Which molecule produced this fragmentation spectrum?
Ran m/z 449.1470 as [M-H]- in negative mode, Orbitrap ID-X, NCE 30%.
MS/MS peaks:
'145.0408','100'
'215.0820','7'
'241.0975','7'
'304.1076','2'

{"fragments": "241.0975 C14H13N2O2-; 215.0820 C12H11N2O2-; 145.0408 C8H5N2O-", "formula": "C23H22N4O6", "groups": "carboxylic acid; lactam; alcohol; benzene ring; pyrimidine", "smiles": "CC1(C)C(=O)N2c3ccccc3C(O)(CC(C(=O)O)n3cnc4ccccc4c3=O)C2N1O"}
